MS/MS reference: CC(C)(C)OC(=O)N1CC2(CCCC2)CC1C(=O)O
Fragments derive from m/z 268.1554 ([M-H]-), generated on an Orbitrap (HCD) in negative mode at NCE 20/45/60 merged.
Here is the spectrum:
ProductMz	norm. int.
40.0187	2
57.0340	5
73.0652	5
166.0864	12
168.1020	57
194.0813	23
268.1544	100
